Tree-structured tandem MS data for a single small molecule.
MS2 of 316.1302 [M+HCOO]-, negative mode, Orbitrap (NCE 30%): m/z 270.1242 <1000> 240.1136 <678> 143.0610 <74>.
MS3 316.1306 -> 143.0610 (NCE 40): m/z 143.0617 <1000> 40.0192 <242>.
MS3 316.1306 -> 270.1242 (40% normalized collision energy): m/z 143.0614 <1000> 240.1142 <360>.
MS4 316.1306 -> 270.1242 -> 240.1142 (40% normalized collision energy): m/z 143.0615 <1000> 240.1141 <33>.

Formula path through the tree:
C16H18N3O4- -(C7H11NO4)-> C9H7N2-
C16H18N3O4- -(CH2O2)-> C15H16N3O2- -(CH2O)-> C14H14N3O-
1. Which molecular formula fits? C15H17N3O2
2. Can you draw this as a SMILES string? CC1(CNC(=O)c2cnc(-c3ccccc3)[nH]2)COC1
3. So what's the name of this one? N-[(3-methyloxetan-3-yl)methyl]-2-phenyl-1H-imidazole-4-carboxamide
